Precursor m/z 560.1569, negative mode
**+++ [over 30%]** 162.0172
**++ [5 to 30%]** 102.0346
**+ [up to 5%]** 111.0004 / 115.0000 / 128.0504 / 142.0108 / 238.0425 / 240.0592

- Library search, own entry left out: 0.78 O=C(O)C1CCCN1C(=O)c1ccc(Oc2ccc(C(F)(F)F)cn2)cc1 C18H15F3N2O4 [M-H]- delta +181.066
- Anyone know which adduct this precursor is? [M+HCOO]-
- Predicted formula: C27H25ClF3N3O2
- Major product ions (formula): 162.0172 C6H3F3NO-; 142.0108 C6H2F2NO-; 102.0346 C7H4N-
- Translate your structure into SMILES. C(C)(NC(=O)C(C)(C)Oc1ccc(C(F)(F)F)cn1)C(Cc1ccc(Cl)cc1)c1cccc(C#N)c1
- Instrument: Orbitrap ID-X
- Which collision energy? NCE 60
